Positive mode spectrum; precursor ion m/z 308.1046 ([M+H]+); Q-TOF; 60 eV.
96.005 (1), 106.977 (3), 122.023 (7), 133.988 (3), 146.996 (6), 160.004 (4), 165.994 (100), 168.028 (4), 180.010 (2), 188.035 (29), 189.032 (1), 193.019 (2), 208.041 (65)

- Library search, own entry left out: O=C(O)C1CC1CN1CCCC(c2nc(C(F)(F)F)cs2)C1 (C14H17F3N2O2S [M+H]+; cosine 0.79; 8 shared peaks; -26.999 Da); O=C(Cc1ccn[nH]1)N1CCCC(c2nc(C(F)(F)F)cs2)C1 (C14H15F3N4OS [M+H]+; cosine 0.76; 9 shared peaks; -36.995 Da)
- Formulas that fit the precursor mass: C12H16F3N3OS (+2.3 ppm), C9H15ClFN7O2 (+4.4 ppm), C15H15F2N3S (+6.0 ppm), C14H14F5NO (-7.3 ppm), C22H13NO (-7.8 ppm); 47 CHNOPSFCl formulas within 10 ppm
- Anyone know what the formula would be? C12H16F3N3OS
- What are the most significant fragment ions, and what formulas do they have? 208.041 C8H9F3NS+; 168.028 C8H7FNS+; 165.994 C5H3F3NS+
- Enter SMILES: s1cc(C(F)(F)F)nc1C1CCCN(C(=O)C(C)N)C1
